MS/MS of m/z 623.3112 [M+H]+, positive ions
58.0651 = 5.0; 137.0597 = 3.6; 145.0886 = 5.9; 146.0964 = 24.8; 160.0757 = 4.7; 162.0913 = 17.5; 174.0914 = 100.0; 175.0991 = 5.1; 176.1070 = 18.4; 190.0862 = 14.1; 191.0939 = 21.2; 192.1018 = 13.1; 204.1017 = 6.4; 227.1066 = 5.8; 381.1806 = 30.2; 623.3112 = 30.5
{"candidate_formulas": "C38H42N2O6 (-0.6 ppm), C31H47F5N2OS2 (-1.7 ppm), C40H44FO3P (+4.4 ppm); 266 CHNOPSFCl formulas within 5 ppm", "formula": "C38H42N2O6", "smiles": "c12c3cc(OC)c(OC)c1Oc1cc4c(cc1OC)CCN(C)C4Cc1ccc(cc1)Oc1cc(ccc1OC)CC2N(C)CC3", "name": "tetrandrine", "main_family": "Menispermaceae", "instrument": "Orbitrap ID-X", "collision_energy": "stepped or merged NCE 20/45/60"}
